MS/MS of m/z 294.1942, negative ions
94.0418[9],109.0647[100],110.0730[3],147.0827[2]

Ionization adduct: [M-H]-
From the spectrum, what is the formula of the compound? C14H25N5O2
Annotate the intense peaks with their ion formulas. 94.0418 C4H4N3-
Determine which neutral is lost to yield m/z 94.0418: C10H20N2O2
Annotation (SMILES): N1(C(=O)OCC(C)C)CCN(Cc2n[nH]c(CC)n2)CC1
Instrument: Bruker timsTOF Pro 2
CE: 60 eV
CCS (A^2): 181.0
